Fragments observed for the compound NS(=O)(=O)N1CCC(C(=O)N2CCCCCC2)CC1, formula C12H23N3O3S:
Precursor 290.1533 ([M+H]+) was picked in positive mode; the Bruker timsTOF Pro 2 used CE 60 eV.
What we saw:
67.0416: 3 C4H5N+
80.0498: 15 C5H6N+
82.0653: 100 C5H8N+
84.0808: 11 C5H10N+
100.1127: 32 C6H14N+
154.1242: 3 C9H16NO+
CCS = 164.4
